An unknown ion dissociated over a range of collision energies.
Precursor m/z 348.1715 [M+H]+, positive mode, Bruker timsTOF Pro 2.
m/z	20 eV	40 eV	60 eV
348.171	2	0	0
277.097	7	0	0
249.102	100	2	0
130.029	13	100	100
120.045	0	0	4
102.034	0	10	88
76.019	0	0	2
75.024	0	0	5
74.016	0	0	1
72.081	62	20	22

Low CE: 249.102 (C16H13N2O+) most intense. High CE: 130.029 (C8H4NO+) most intense.
Q: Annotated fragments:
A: 249.102 C16H13N2O+; 130.029 C8H4NO+; 102.034 C7H4N+; 72.081 C4H10N+
Q: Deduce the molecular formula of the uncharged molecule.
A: C21H21N3O2
Q: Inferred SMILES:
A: c1cccc(CC(NC(=O)c2cccc(C#N)c2)C(=O)N2CCCC2)c1
Q: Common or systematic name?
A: 3-cyano-N-[1-oxo-3-phenyl-1-(pyrrolidin-1-yl)propan-2-yl]benzamide
